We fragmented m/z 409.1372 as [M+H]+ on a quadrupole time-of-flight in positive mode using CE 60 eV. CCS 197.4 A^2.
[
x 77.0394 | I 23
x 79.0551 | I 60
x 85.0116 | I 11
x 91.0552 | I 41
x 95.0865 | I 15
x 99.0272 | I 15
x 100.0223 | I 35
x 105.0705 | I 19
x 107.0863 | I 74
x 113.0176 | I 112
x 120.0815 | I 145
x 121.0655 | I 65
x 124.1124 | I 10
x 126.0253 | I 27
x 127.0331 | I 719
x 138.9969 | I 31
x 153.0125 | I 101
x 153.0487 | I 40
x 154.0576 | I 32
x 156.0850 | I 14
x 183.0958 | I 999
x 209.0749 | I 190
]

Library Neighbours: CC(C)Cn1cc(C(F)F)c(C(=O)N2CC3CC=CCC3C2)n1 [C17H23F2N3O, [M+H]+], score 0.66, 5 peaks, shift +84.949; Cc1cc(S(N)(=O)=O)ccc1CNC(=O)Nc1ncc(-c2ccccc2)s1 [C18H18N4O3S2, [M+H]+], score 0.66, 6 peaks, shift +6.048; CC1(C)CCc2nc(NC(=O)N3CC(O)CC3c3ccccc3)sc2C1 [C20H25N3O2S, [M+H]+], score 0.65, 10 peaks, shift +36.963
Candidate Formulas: C19H30Cl2O3S (+1.6 ppm), C17H32Cl2F2S2 (+2.1 ppm), C18H24N4O3S2 (+2.3 ppm), C21H26FO3PS (-6.1 ppm), C15H25F5N2OS2 (-7.2 ppm); 195 CHNOPSFCl formulas within 10 ppm
Formula: C18H24N4O3S2
Groups: sulfonamide, urea, benzene ring, thiazole
Smiles: c1cc(S(N)(=O)=O)cc(C)c1CNC(=O)Nc1nc2c(s1)CC(CC)CC2
